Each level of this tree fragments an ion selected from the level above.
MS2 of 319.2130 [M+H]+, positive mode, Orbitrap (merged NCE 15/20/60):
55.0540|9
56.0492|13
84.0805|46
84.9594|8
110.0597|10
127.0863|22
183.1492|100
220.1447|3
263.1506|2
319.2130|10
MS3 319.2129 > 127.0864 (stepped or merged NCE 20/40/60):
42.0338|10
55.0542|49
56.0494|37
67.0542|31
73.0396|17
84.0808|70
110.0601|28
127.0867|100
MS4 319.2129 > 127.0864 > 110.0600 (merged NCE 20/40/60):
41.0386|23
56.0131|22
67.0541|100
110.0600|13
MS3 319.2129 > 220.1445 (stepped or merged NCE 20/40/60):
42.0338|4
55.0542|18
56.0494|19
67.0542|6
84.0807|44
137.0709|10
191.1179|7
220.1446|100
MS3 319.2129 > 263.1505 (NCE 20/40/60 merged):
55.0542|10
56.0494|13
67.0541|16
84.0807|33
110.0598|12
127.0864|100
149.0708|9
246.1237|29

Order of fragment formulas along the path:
C17H27N4O2+ -(C11H16N2O)-> C6H11N2O+ -(H3N)-> C6H8NO+
C17H27N4O2+ -(C5H9NO)-> C12H18N3O+
C17H27N4O2+ -(C4H8)-> C13H19N4O2+
Formula	C17H26N4O2
Smiles	CC(C)(C)NC(=O)N1CCC(COc2ccc(C3CC3)nn2)C1
